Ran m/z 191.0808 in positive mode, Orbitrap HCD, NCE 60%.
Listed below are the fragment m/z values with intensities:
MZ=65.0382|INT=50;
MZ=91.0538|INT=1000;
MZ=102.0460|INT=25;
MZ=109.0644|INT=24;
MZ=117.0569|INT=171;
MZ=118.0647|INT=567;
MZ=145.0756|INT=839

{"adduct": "[M+H]+", "formula": "C10H10N2O2", "smiles": "Cn1nc(CC(=O)O)c2ccccc21", "name": "2-(1-methyl-1H-indazol-3-yl)acetic acid"}
